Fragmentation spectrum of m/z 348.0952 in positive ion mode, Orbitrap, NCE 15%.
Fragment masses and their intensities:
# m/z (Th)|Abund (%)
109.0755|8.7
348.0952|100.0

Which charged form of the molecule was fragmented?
[M+H]+
Which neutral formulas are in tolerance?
C16H23Cl2NOS (+0.5 ppm), C17H12F3N3O2 (-0.7 ppm), C12H13ClF3N7 (+1.8 ppm), C10H21NO10S (-2.0 ppm), C13H14N7O3P (-4.8 ppm); 45 CHNOPSFCl formulas within 5 ppm
Predicted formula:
C17H12F3N3O2
What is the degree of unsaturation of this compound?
12
Top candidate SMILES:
Cc1ccnc(NC(=O)c2c[nH]c3c(C(F)(F)F)cccc3c2=O)c1
